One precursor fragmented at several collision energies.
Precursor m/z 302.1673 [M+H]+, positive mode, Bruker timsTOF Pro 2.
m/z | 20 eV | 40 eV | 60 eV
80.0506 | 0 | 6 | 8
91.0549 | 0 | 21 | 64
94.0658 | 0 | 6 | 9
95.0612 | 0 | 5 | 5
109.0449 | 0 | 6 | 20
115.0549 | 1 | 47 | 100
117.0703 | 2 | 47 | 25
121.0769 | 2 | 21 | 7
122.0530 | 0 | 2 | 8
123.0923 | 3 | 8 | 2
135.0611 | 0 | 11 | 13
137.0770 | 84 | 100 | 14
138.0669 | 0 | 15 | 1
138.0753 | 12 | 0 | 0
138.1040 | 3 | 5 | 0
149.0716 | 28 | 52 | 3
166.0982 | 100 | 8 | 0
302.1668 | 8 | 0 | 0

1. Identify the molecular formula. C17H20FN3O
2. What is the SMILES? c1c(C(=O)NC(C)c2ccc(C)c(F)c2)c(C2CC2)nn1C
